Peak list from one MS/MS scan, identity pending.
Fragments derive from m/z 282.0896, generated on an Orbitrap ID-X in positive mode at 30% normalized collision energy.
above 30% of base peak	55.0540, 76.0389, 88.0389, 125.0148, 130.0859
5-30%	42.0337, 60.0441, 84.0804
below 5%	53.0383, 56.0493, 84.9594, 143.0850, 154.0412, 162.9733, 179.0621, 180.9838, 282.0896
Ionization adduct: [M+H]+
State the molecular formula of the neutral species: C14H16ClNO3
Output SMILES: C1(CN(CC(=O)O)C(=O)Cc2ccc(Cl)cc2)CC1
